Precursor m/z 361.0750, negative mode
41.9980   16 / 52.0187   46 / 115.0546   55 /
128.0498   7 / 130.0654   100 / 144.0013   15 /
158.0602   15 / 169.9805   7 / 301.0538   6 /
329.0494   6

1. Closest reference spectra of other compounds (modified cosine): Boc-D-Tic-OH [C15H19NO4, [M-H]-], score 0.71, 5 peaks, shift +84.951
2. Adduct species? [M-H]-
3. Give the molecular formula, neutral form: C18H16ClFN2O3
4. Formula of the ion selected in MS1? C18H15ClFN2O3-
5. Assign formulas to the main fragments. 301.0538 C16H11ClFN2O-; 158.0602 C10H8NO-; 144.0013 C6H4ClFN-; 130.0654 C9H8N-; 128.0498 C9H6N-; 115.0546 C9H7-; 52.0187 C3H2N-; 41.9980 CNO-
6. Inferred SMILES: COC(=O)N1CCc2ccccc2C1C(=O)Nc1ccc(F)c(Cl)c1
7. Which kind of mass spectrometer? Orbitrap ID-X
8. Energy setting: NCE 60
